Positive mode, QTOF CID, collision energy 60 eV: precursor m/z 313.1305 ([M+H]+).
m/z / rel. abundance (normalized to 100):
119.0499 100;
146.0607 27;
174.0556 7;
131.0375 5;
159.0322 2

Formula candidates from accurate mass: C16H16N4O3 (+3.1 ppm), C13H20ClF3N2O (+5.1 ppm), C11H22FN2O5P (-5.8 ppm), C13H22F2O4S (+8.1 ppm); 41 CHNOPSFCl formulas within 10 ppm
Formula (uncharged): C16H16N4O3
Tentative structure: COc1ccc2[nH]c(C(=O)NCc3nnc(C4CC4)o3)cc2c1
